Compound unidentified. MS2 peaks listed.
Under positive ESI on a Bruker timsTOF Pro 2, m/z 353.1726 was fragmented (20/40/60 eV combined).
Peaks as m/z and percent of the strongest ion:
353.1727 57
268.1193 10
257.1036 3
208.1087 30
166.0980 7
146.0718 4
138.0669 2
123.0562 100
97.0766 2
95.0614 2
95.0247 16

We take [M+H]+, so the intact neutral weighs 353.1726 - 1.0073 = 352.1653 Da.
At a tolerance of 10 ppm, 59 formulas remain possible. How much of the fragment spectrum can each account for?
C18H20N6O2 +1.6 ppm, 100%
C13H21ClN10 +4.0 ppm, 100%
C17H24N2O6 +5.4 ppm, 100%
Fragment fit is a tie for C18H20N6O2 and C13H21ClN10. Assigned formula C18H20N6O2 (+1.6 ppm, RDBE 12).
Peak-by-peak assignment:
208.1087 C10H14N3O2+, loss of C8H7N3
166.0980 C8H12N3O+, loss of C10H9N3O
146.0718 C8H8N3+, loss of C10H13N3O2
123.0562 C6H7N2O+, loss of C12H14N4O
95.0247 C4H3N2O+, loss of C14H18N4O
The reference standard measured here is 4-(1-ethyl-1H-imidazole-2-carbonyl)-3-(1-phenyl-1H-1,2,4-triazol-5-yl)morpholine, C18H20N6O2, CCn1ccnc1C(=O)N1CCOCC1c1ncnn1-c1ccccc1.
